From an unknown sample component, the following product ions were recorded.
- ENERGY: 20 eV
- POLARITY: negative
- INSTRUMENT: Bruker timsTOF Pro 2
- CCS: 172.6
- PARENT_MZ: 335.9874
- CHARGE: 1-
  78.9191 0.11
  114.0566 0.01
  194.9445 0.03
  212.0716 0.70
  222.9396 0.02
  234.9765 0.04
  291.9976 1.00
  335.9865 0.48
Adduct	[M-H]-
Fragments	291.9976 C13H11BrNO2-; 212.0716 C13H10NO2-; 78.9191 Br-
Neutral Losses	CO2 (carbon dioxide) to 291.9976
Diagnostic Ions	78.9191 = bromide
Formula	C14H12BrNO4
Groups	carboxylic acid, amide, benzene ring, pyrrolidine, furan, aryl bromide
Smiles	O=C(O)C1CCCN1C(=O)c1cc2cccc(Br)c2o1
Name	(2R)-1-(7-bromo-1-benzofuran-2-carbonyl)pyrrolidine-2-carboxylic acid
